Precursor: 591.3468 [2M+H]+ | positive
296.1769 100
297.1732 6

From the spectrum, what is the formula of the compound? C18H21N3O
Instrument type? Bruker timsTOF Pro 2
Which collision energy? 20 eV
